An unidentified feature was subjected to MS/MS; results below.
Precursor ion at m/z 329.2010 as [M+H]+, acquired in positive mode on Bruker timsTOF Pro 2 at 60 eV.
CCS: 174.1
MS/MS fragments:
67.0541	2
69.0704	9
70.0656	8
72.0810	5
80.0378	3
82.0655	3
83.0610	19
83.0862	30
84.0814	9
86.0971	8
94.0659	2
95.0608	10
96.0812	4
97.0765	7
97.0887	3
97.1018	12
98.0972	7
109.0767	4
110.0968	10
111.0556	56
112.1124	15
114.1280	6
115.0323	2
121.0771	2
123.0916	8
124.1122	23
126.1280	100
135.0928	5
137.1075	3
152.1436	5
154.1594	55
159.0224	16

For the [M+H]+ case the neutral comes to 329.2010 - 1.0073 = 328.1937 Da.
At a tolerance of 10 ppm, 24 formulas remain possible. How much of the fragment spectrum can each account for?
C15H28N4O2S +1.3 ppm, 89%
C20H25FN2O -4.2 ppm, 88%
C16H29N2O3P +6.5 ppm, 86%
C17H26F2N2O2 -7.7 ppm, 88%
C15H25FN4O3 +8.1 ppm, 88%
The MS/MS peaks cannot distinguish C15H28N4O2S from C20H25FN2O. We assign C15H28N4O2S (+1.3 ppm error, RDBE 4).
Product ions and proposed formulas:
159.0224 C5H7N2O2S+, loss of C10H22N2
154.1594 C10H20N+, loss of C5H9N3O2S
126.1280 C8H16N+, loss of C7H13N3O2S
124.1122 C8H14N+, loss of C7H15N3O2S
112.1124 C7H14N+, loss of C8H15N3O2S
83.0862 C6H11+, loss of C9H18N4O2S
83.0610 C4H7N2+, loss of C11H22N2O2S
Fragment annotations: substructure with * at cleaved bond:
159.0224 *S(=O)(=O)c1c(C)cnn1C
154.1594 *C(C)CN1CC(C)CC(C)C1
126.1280 *CN1CC(C)CC(C)C1
124.1122 *CN1CC(C)CC(C)C1
Hence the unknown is Cc1cnn(C)c1S(=O)(=O)NC(C)CN1CC(C)CC(C)C1, corresponding to C15H28N4O2S.
Stereo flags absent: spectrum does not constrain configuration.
